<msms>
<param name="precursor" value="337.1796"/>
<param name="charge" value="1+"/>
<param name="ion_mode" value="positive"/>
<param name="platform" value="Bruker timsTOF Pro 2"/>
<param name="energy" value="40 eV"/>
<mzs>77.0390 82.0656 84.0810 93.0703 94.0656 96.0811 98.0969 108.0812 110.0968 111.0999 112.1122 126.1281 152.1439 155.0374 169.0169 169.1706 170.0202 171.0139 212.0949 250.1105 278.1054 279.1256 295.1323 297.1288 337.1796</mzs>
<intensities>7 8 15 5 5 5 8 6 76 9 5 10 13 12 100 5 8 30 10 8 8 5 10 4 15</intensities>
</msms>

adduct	[M+H]+
neutral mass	336.1717
precursor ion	C17H26ClN4O+
fragments	169.0169 C7H6ClN2O+, 110.0968 C7H12N+, 84.0810 C5H10N+
formula	C17H25ClN4O
rdbe	7
groups	amide, tertiary amine, pyrrolidine, pyrazole, aryl chloride
smiles	CC(C)N1C2CCC1CN(C(=O)c1[nH]nc(C3CC3)c1Cl)CC2
